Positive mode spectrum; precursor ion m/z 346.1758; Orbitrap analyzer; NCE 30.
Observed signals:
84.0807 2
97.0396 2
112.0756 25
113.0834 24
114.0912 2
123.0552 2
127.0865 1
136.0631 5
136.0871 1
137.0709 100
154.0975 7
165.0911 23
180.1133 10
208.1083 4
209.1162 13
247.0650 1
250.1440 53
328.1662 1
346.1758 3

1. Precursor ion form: [M+H]+
2. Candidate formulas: C15H27ClF3NO2 (+0.8 ppm), C18H23N3O4 (-1.0 ppm), C14H27F3NO3P (+1.3 ppm), C19H19N7 (-4.8 ppm), C11H28FN5O2S2 (+4.9 ppm); 24 CHNOPSFCl formulas within 5 ppm
3. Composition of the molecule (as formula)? C18H23N3O4
4. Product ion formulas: 250.1440 C14H20NO3+; 180.1133 C9H14N3O+; 165.0911 C10H13O2+; 154.0975 C7H12N3O+; 137.0709 C7H9N2O+; 136.0631 C7H8N2O+; 113.0834 C6H11NO+; 112.0756 C6H10NO+
5. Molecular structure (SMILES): CCOc1ccc(OC(C)C(=O)NCCCn2ncccc2=O)cc1
